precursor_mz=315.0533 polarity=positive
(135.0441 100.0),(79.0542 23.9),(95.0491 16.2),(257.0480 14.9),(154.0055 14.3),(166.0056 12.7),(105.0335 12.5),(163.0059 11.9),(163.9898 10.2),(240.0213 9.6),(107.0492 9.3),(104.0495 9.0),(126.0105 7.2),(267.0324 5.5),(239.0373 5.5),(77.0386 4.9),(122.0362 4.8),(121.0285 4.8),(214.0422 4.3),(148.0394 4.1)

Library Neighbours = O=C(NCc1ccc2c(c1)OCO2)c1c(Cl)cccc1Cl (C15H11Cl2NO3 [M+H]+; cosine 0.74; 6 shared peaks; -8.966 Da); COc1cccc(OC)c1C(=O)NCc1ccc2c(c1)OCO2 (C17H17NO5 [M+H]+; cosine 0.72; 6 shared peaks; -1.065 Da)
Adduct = [M+H]+
Formula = C16H11ClN2O3
Smiles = O=c1[nH]c(Cc2cccc3c2OCO3)nc2cc(Cl)ccc12
Instrument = Orbitrap ID-X
Collision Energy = NCE 60
